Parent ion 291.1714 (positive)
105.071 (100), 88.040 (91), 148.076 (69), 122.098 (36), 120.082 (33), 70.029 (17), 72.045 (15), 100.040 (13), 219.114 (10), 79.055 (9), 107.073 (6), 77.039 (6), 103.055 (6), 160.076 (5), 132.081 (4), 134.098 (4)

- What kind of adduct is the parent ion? [M+H]+
- Candidate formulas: C15H27ClO3 (-2.6 ppm), C16H22N2O3 (+3.7 ppm), C10H23N6O2P (+7.3 ppm), C16H25ClF2 (+9.8 ppm); 16 CHNOPSFCl formulas within 10 ppm
- Give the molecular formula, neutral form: C16H22N2O3
- Neutral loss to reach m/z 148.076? C7H13NO2
- Class-specific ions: 77.039 = phenyl
- Top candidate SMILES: Cc1cccc(NC(=O)C(=O)N2CCOCCC2C)c1C
- Which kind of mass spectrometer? Bruker timsTOF Pro 2
- Energy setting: 40 eV
